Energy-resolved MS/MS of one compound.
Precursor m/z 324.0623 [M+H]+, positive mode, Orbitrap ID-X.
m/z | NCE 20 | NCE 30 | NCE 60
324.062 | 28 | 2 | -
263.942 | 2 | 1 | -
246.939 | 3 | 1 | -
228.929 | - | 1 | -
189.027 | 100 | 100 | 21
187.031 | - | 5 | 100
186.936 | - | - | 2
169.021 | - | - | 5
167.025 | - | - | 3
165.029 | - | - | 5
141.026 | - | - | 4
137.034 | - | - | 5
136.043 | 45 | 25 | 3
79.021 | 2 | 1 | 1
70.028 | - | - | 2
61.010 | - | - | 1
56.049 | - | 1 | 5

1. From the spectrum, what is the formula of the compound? C11H12F3N3O3S
2. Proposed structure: O=C(Nc1ccc(C(F)(F)F)nc1)N1CCS(=O)(=O)CC1
3. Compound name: 1,1-dioxo-N-[6-(trifluoromethyl)pyridin-3-yl]-1lambda6-thiomorpholine-4-carboxamide
